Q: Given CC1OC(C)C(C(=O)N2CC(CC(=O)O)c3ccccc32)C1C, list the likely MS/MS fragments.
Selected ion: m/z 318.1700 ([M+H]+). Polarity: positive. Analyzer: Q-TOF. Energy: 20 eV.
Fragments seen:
MAJOR, >30% | 97.0654 178.0872 274.1448 300.1604 318.1710
MODERATE, 5-30% | 118.0660 141.0919 158.0609 160.0764 162.0559 204.0668 204.1030 244.0983
MINOR, <5% | 95.0861 123.0814
CCS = 170.7
